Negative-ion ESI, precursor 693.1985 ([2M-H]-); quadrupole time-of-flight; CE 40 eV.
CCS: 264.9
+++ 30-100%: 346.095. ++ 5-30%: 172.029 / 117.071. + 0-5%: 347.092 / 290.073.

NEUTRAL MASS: 347.1037
FORMULA: C17H18ClN3O3
FRAGMENTS: 172.029 C6H7ClN3O-; 117.071 C9H9-
RDBE: 10
SMILES: c1(C)c(Cl)c(C(=O)N2CC(C(=O)O)C(c3ccccc3)C2)nn1C
